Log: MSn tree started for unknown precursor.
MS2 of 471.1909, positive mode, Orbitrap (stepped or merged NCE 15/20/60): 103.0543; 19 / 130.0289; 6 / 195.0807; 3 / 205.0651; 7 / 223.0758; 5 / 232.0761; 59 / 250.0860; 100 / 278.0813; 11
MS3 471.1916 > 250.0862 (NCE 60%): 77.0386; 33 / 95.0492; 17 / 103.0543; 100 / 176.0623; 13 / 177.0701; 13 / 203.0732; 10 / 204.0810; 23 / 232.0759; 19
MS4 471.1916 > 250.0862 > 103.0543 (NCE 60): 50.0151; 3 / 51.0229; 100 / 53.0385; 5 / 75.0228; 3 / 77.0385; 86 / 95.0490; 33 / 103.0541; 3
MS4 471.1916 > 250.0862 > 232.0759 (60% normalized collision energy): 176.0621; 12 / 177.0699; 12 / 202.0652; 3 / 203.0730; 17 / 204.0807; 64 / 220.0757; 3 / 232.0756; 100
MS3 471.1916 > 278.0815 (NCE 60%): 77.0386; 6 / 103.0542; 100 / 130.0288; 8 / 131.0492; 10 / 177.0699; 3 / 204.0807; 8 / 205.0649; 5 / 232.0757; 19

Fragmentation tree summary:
C28H27N2O5+ -(C12H15NO3)-> C16H12NO2+ -(C8H5NO2)-> C8H7+
C28H27N2O5+ -(C12H15NO3)-> C16H12NO2+ -(H2O)-> C16H10NO+
C28H27N2O5+ -(C11H15NO2)-> C17H12NO3+
- Ion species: [M+H]+
- Neutral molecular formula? C28H26N2O5
- Canonical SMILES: CCCCOC(=O)c1ccc(NC(=O)C(Cc2ccccc2)N2C(=O)c3ccccc3C2=O)cc1
